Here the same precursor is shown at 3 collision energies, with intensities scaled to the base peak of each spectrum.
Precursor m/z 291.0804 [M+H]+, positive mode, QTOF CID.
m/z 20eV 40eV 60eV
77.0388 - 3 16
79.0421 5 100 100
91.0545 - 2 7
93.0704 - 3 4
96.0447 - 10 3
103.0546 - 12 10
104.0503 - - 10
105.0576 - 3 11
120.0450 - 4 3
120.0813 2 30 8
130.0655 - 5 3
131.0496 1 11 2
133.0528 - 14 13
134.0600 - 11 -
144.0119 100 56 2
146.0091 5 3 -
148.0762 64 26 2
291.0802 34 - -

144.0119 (C5H6NO2S+) dominates at low energy and 79.0421 (C5H5N+) at high energy.
Q: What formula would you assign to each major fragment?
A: 148.0762 C9H10NO+; 144.0119 C5H6NO2S+; 134.0600 C8H8NO+; 133.0528 C8H7NO+; 131.0496 C9H7O+; 120.0813 C8H10N+; 105.0576 C7H7N+; 103.0546 C8H7+
Q: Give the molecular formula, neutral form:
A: C14H14N2O3S
Q: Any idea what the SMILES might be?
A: CC1COc2ccccc2N1S(=O)(=O)c1cccnc1
